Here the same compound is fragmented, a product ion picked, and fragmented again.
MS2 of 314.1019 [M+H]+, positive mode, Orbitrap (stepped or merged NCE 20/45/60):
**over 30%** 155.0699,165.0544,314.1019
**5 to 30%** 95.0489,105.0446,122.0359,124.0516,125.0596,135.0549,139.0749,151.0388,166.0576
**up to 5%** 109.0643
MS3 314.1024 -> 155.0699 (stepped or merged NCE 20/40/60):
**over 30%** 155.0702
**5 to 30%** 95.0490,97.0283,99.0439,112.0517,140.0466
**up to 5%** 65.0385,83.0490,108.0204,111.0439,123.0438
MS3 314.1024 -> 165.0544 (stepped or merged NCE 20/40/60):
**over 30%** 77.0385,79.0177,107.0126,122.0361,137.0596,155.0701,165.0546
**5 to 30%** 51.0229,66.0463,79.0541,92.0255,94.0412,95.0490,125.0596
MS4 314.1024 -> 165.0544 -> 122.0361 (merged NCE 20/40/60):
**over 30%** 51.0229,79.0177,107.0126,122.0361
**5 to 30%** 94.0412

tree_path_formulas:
C17H16NO5+ -(C8H7NO2)-> C9H9O3+ -(C2H3O)-> C7H6O2+
{"formula": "C17H15NO5", "class": "Isocoumarans", "smiles": "COc1cc(OC)cc(C(=O)Nc2ccc3c(c2)COC3=O)c1"}
